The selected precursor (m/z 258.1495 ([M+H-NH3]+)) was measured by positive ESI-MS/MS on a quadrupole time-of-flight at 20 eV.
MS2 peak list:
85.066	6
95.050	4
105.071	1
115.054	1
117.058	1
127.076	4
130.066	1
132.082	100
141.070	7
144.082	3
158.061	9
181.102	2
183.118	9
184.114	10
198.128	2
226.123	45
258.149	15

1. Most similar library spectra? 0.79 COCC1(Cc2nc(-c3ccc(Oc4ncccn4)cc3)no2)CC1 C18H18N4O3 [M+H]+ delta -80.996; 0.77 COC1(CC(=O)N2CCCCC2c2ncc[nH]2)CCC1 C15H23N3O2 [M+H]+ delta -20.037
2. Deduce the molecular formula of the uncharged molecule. C16H22N2O2
3. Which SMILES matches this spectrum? C1(CC(=O)NC2Cc3ccccc3C2N)(OC)CCC1
